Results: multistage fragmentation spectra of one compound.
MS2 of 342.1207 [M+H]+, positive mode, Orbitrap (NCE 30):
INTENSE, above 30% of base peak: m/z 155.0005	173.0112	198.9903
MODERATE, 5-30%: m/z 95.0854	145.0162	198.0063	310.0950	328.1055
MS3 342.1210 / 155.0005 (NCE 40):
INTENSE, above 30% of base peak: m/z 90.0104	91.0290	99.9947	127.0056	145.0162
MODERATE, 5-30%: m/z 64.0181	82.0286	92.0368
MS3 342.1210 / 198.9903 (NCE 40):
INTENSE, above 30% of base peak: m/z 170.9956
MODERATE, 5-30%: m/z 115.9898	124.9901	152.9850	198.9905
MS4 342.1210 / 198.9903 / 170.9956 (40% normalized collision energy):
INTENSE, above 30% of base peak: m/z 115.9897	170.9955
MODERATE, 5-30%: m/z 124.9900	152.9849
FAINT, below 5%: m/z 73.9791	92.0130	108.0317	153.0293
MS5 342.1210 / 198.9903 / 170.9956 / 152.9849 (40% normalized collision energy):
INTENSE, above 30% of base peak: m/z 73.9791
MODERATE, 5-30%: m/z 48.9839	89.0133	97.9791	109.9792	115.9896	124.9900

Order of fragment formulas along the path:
C15H21ClN3O4+, minus C9H17NO3 gives C6H4ClN2O+
C15H21ClN3O4+, minus C8H17NO gives C7H4ClN2O3+, minus CO gives C6H4ClN2O2+, minus H2O gives C6H2ClN2O+
Composition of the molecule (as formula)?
C15H20ClN3O4
Best-matching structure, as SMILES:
COC(=O)c1ncc(NC(=O)NCC2CCCC(C)O2)cc1Cl
